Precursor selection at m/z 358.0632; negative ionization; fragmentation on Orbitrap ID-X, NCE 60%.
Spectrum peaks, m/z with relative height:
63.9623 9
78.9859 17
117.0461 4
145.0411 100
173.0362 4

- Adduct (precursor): [M+Cl]-
- Give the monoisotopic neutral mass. 323.0940
- Molecular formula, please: C14H17N3O4S
- Formula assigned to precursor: C14H17ClN3O4S-
- Give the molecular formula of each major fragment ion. 173.0362 C9H5N2O2-; 145.0411 C8H5N2O-; 117.0461 C7H5N2-; 78.9859 CH3O2S-; 63.9623 O2S-
- Report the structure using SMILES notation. CS(=O)(=O)C1CCN(C(=O)Cn2c(=O)[nH]c3ccccc32)C1
